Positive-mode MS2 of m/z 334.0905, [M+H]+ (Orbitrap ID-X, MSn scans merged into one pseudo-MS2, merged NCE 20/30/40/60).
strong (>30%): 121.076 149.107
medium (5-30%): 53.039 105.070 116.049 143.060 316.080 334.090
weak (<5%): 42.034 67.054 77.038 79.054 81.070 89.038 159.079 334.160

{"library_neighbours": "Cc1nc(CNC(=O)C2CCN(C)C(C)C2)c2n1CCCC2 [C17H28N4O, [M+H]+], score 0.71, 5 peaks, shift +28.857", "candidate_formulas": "C13H15N7S2 (+0.6 ppm), C15H10F3N5O (-1.6 ppm), C12H11N7O5 (+3.2 ppm); 37 CHNOPSFCl formulas within 5 ppm", "formula": "C15H10F3N5O", "fragments": "316.080 C15H9F3N5+, 159.079 C9H9N3+, 143.060 C9H7N2+", "neutral_losses": "H2O (water) to 316.080", "diagnostic_ions": "77.038 = phenyl", "smiles": "O=C(Nc1ccc(-c2ccn[nH]2)cc1)c1nccc(C(F)(F)F)n1"}
